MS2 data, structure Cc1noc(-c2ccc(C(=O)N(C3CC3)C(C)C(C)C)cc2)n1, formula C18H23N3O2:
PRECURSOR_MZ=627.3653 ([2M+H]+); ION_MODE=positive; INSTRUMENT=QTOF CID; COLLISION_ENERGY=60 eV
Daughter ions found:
187.051 (100, C10H7N2O2+), 159.056 (5, C9H7N2O+), 244.109 (5, C13H14N3O2+)
